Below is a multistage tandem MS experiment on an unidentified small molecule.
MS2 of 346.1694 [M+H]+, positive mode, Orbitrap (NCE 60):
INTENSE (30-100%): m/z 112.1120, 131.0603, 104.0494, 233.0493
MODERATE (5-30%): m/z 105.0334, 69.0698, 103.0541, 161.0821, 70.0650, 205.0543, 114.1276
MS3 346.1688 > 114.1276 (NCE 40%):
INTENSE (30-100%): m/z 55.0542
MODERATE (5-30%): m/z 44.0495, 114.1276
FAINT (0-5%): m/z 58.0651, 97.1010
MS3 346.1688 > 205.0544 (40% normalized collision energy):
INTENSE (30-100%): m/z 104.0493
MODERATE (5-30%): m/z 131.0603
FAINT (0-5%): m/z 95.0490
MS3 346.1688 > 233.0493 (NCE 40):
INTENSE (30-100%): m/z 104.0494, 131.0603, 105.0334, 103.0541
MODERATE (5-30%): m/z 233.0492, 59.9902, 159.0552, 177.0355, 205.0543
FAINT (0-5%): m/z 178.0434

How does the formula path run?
C17H24N5OS+ -(C10H8N4OS)-> C7H16N+
C17H24N5OS+ -(C8H15NO)-> C9H9N4S+
C17H24N5OS+ -(C7H15N)-> C10H9N4OS+
- Molecular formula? C17H23N5OS
- Give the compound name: 2-[(4-amino-5-phenyl-4H-1,2,4-triazol-3-yl)sulfanyl]-1-(2,6-dimethylpiperidin-1-yl)ethanone
- Assigned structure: CC1CCCC(C)N1C(=O)CSc1nnc(-c2ccccc2)n1N
